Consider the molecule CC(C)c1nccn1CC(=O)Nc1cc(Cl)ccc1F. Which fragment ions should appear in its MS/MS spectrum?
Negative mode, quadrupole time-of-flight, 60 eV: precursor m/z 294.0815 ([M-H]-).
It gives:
{74.0035|0.05 (C5N-) / 93.0444|0.08 (C5H5N2-) / 93.0496|0.02 / 94.0537|0.32 (C5H6N2-) / 95.0262|0.03 / 107.0614|0.17 (C6H7N2-) / 109.0775|1.00 (C6H9N2-) / 116.0136|0.13 (C7H2NO-) / 132.0568|0.14 (C7H6N3-) / 144.0018|0.09 (C6H4ClFN-) / 151.9907|0.37 (C7H3ClNO-) / 166.0062|0.09 (C8H5ClNO-) / 222.0679|0.02 (C13H8N3O-) / 244.0290|0.07 (C12H7ClN3O-)}
CCS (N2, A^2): 168.6
